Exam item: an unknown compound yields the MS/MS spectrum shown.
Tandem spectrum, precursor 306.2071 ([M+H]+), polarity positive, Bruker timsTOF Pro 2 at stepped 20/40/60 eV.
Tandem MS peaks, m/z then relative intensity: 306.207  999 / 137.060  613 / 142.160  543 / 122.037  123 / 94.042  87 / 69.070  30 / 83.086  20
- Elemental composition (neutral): C18H27NO3
- Annotated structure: COc1ccc(CC(=O)N2CCCC(C(C)(C)C)C2)cc1O
